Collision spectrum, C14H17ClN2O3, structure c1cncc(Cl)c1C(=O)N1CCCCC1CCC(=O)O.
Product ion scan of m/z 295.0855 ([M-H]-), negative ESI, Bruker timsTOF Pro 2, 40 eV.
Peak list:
92.051   6, 111.996   100, 112.002   13, 116.027   5, 138.091   22, 147.067   9, 149.046   8, 158.046   3, 182.082   4, 186.068   8, 187.087   6, 215.116   5
CCS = 166.3
